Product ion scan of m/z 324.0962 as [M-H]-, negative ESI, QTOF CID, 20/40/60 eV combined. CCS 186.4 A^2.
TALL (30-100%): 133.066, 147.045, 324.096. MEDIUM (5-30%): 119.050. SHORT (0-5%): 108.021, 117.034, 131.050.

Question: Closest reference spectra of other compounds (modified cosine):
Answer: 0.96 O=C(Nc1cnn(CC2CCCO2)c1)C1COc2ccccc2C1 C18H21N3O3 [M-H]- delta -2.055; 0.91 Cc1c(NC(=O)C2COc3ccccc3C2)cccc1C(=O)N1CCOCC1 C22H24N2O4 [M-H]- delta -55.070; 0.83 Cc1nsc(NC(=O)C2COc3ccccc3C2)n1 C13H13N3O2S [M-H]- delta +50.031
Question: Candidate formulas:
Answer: C15H14F3N3O2 (-1.0 ppm), C8H14F3N9S (-3.1 ppm), C12H23NO5S2 (+5.3 ppm), C9H16F5N3O4 (-8.1 ppm); 59 CHNOPSFCl formulas within 10 ppm
Question: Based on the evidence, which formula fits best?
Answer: C15H14F3N3O2
Question: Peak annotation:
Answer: 147.045 C9H7O2-; 133.066 C9H9O-; 119.050 C8H7O-; 117.034 C8H5O-; 108.021 C4H2N3O-
Question: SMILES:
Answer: O=C(Nc1cnn(CC(F)(F)F)c1)C1COc2ccccc2C1
